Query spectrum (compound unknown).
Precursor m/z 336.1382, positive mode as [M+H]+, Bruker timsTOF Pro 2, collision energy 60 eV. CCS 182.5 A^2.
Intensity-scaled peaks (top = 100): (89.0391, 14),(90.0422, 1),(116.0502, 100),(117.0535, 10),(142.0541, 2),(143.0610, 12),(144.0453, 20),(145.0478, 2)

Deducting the [M+H]+ adduct from the precursor gives 336.1382 - 1.0073 = 335.1309 Da.
Within 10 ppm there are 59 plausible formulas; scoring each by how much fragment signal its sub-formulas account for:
C14H15F2N7O +0.9 ppm, 100%
C16H21N3O3S +1.7 ppm, 100%
C13H22FN3O4S -1.7 ppm, 100%
C11H16F3N7O2 -2.5 ppm, 100%
C13H19F2N3O5 +4.9 ppm, 100%
The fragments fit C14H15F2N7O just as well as C16H21N3O3S, but the true formula is C16H21N3O3S (+1.7 ppm, RDBE 8).
Explained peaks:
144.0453 C9H6NO+, loss of C7H16N2O2S
143.0610 C9H7N2+, loss of C7H15NO3S
116.0502 C8H6N+, loss of C8H16N2O3S
Interpreted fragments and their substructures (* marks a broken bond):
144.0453 *C(=O)c1cccc2cc[nH]c12
116.0502 *c1cccc2cc[nH]c12
Taken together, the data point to O=C(NCCS(=O)(=O)NCC1CCC1)c1cccc2cc[nH]c12 (C16H21N3O3S).
